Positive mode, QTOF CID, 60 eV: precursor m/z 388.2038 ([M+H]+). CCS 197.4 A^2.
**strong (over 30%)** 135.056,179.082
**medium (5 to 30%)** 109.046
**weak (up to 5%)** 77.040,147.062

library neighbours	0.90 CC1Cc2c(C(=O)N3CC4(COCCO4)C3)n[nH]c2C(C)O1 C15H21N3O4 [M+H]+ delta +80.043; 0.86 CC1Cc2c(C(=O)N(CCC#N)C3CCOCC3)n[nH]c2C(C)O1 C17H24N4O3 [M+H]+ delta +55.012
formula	C21H26FN3O3
fragments	135.056 C7H7N2O+, 109.046 C7H6F+
smiles	CC1Cc2c(C(=O)N3CCC(O)(Cc4cccc(F)c4)CC3)n[nH]c2C(C)O1
